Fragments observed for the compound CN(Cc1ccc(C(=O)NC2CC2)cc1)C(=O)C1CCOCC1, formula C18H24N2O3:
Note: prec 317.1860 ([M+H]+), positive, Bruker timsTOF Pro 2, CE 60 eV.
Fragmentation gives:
5-30%: m/z 105.034 [C7H5O+],117.058 [C8H7N+],119.073 [C8H9N+],131.073 [C9H9N+]
above 30% of base peak: m/z 89.039 [C7H5+],90.047 [C7H6+],118.042 [C8H6O+],127.055,128.063,129.070,130.066 [C9H8N+]
